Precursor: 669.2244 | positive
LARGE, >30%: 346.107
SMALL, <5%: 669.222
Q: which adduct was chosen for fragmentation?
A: [2M+Na]+
Q: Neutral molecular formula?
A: C16H18FNO5
Q: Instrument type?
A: Bruker timsTOF Pro 2
Q: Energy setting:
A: 20 eV
Q: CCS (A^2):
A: 253.5
